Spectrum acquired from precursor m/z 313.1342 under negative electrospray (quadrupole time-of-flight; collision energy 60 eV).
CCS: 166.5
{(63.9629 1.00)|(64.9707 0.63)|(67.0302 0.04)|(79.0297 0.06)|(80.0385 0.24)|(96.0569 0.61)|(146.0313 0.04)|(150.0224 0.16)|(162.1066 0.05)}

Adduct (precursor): [M-H]-. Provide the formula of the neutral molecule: C13H22N4O3S. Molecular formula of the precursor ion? C13H21N4O3S-. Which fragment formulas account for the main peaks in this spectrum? 150.0224 C4H8NO3S-; 96.0569 C4H6N3-; 80.0385 C4H4N2-; 79.0297 C4H3N2-; 67.0302 C3H3N2-; 64.9707 HO2S-; 63.9629 O2S-. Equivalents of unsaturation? 5. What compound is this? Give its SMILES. O=S(=O)(C1CCCN(Cc2ncc[nH]2)C1)N1CCOCC1. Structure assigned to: 4-({1-[(1H-imidazol-2-yl)methyl]piperidin-3-yl}sulfonyl)morpholine.
